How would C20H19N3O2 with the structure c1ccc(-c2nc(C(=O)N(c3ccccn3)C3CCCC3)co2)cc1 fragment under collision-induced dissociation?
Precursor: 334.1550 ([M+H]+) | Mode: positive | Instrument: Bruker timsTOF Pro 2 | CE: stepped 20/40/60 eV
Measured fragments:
[334.156,14] "C20H20N3O2+"
[266.093,100] "C15H12N3O2+"
[248.083,11] "C15H10N3O+"
[190.051,4]
[172.040,41] "C10H6NO2+"
[171.056,14] "C10H7N2O+"
[146.061,6] "C9H8NO+"
[144.045,13] "C9H6NO+"
[135.056,2] "C7H7N2O+"
[121.041,2] "C6H5N2O+"
[116.050,51] "C8H6N+"
[105.034,13]
[89.039,9]
[78.035,5] "C5H4N+"
[77.039,3] "C6H5+"
Ion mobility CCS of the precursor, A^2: 180.5
